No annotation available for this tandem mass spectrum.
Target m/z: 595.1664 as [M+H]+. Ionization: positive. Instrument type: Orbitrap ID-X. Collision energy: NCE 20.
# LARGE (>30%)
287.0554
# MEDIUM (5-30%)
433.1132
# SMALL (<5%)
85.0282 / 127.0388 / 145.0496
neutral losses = C6H10O5 (an anhydrohexose) to 433.1132
formula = C27H30O15
smiles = CC1OC(Oc2cc(O)c3c(=O)c(OC4OC(CO)C(O)C(O)C4O)c(-c4ccc(O)cc4)oc3c2)C(O)C(O)C1O
reported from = Vicia faba, Arabidopsis thaliana, Sinocrassula indica, Cleome droserifolia, among others
